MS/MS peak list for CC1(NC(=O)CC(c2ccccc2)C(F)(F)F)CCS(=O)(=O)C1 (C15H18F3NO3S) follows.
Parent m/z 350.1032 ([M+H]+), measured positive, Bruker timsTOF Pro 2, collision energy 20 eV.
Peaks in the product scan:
data = {150.0587: (1000, "C5H12NO2S+"), 173.0575: (679, "C9H8F3+"), 201.0529: (276, "C10H8F3O+"), 350.1039: (234, "C15H19F3NO3S+"), 133.0319: (99, "C5H9O2S+"), 152.0542: 57}
CCS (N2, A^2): 170.1
